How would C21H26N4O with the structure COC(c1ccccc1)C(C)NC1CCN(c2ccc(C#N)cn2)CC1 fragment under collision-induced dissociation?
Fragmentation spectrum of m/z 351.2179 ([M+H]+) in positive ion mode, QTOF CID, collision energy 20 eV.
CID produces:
#Ion m/z	Abundance
91.0548	2.0
117.0704	3.7
132.0560	28.3
134.0967	2.5
149.0964	19.5
174.1280	100.0
186.1028	76.7
319.1920	42.7
351.2183	93.1
